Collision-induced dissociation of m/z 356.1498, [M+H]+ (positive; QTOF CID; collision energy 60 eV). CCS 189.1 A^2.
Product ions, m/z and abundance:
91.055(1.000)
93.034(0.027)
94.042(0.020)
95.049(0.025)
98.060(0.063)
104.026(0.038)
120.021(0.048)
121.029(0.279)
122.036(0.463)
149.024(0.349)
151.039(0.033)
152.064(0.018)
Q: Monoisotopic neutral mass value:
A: 355.1420
Q: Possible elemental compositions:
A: C20H21NO5 (+1.6 ppm), C15H21F4NO4 (+5.2 ppm), C10H22ClF4N5O2 (+7.6 ppm); 64 CHNOPSFCl formulas within 10 ppm
Q: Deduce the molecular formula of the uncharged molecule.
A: C20H21NO5
Q: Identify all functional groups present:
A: carboxylic acid; amide; methoxy; benzene ring; pyrrolidine
Q: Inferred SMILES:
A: COc1cc(C(=O)N2CCC(C(=O)O)C2)ccc1OCc1ccccc1
